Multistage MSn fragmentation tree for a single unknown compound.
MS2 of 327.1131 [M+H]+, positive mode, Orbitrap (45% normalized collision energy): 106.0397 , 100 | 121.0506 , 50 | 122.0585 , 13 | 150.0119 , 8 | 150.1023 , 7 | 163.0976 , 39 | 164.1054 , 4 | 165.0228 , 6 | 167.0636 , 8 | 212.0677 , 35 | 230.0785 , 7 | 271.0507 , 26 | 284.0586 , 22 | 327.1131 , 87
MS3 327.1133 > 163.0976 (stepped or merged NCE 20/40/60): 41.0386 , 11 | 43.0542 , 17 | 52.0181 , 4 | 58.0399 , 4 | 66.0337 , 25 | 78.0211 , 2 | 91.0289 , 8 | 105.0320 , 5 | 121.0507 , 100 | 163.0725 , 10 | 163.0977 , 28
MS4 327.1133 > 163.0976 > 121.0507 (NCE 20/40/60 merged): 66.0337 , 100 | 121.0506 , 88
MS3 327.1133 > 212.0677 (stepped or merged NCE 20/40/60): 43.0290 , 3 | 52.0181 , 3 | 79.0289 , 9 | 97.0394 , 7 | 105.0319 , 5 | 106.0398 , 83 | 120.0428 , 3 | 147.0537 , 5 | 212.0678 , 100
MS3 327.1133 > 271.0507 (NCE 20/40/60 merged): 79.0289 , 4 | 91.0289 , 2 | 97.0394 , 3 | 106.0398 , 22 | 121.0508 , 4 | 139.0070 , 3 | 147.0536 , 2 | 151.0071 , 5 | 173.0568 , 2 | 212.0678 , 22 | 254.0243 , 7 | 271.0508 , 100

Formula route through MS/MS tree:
C14H15N8S+ -(C4H8)-> C10H7N8S+
Formula: C14H14N8S
Smiles: CC(C)Cc1cc(-c2nn3c(-c4cnccn4)nnc3s2)n[nH]1
